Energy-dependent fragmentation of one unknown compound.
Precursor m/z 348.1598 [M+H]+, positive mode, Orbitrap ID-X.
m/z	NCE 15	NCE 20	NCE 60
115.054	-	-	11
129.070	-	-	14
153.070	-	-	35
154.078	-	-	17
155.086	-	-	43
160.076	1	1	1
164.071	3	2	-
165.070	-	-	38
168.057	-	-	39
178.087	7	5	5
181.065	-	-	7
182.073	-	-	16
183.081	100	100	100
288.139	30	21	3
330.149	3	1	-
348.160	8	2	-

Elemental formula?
C22H21NO3
Proposed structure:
O=C(O)CCc1ccc(NCc2cccc(Oc3ccccc3)c2)cc1
